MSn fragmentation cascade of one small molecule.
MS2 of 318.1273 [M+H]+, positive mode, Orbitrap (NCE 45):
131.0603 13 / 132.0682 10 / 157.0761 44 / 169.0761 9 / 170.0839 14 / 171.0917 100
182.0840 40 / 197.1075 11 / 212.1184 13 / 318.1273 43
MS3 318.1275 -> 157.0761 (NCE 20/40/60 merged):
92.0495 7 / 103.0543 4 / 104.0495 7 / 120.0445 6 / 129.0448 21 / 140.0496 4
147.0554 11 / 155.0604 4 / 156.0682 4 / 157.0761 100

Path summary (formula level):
C16H20N3O2S+ -(C6H11NO2S)-> C10H9N2+
FORMULA	C16H19N3O2S
SMILES	O=S(=O)(C1CC1)N1CCC(c2ccc3cccnc3n2)CC1
